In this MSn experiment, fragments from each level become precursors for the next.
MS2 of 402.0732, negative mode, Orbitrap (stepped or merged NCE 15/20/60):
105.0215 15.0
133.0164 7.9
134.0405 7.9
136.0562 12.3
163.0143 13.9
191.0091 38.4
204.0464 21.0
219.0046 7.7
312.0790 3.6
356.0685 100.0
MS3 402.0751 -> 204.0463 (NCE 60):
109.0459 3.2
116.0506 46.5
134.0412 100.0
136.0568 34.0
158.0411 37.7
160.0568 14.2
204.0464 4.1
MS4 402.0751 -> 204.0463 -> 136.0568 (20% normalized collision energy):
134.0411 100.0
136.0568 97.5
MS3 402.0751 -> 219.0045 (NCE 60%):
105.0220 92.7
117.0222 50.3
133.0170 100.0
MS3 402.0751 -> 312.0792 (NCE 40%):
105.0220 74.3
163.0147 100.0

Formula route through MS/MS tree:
C18H13FN3O7- -(C9H10FNO2)-> C9H3N2O5-
C18H13FN3O7- -(C2H2O4)-> C16H11FN3O3-
ADDUCT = [M+HCOO]-
FORMULA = C17H12FN3O5
SMILES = O=C(Cn1c(=O)oc2cc([N+](=O)[O-])ccc21)N1CCc2ccc(F)cc21
